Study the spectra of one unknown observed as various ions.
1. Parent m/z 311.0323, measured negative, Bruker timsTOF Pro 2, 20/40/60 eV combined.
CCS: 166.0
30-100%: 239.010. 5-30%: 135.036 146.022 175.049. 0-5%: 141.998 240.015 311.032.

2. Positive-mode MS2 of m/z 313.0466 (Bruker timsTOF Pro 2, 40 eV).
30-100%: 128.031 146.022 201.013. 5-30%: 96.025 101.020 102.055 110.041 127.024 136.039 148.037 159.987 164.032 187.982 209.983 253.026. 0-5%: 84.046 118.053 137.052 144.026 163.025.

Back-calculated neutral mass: 312.0396 from 311.0323 as [M-H]-, 312.0393 from 313.0466 as [M+H]+.
1. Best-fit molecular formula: C10H11F3N2O4S
2. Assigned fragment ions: from the [M-H]- precursor, 146.022 C6H3F3N-
3. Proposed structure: CN(CCC(=O)O)S(=O)(=O)c1cccnc1C(F)(F)F
